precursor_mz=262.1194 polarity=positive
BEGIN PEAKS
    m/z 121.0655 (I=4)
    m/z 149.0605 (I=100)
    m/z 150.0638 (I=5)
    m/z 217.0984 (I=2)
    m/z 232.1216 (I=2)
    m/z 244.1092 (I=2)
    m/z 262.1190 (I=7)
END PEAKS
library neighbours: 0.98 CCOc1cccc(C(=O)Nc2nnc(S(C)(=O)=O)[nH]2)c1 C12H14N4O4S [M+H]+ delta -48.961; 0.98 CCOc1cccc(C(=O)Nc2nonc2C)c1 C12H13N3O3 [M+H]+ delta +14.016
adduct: [M+H]+
neutral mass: 261.1113
candidate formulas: C13H15N3O3 (+3.0 ppm), C10H19ClF3NO (+5.4 ppm), C8H16ClN7O (+6.3 ppm); 16 CHNOPSFCl formulas within 10 ppm
formula: C13H15N3O3
fragments: 149.0605 C9H9O2+, 121.0655 C8H9O+
smiles: CCOc1cccc(C(=O)Nc2nonc2CC)c1
instrument: Bruker timsTOF Pro 2
collision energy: 20 eV
ccs: 160.2
